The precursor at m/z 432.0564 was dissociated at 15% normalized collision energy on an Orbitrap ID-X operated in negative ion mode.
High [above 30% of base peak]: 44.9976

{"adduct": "[M+HCOO]-", "neutral_mass": "387.0577", "formula": "C19H14FNO5S", "smiles": "O=C(c1cc(=O)c2ccccc2o1)N1CC(S(=O)(=O)c2ccc(F)cc2)C1"}
